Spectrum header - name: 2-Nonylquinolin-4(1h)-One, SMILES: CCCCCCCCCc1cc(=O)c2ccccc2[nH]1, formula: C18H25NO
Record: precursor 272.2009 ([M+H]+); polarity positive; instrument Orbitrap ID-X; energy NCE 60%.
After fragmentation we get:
159.068:100[C10H9NO+] 160.076:3[C10H10NO+] 172.076:41[C11H10NO+] 173.084:6[C11H11NO+] 186.091:5[C12H12NO+] 272.201:39[C18H26NO+]
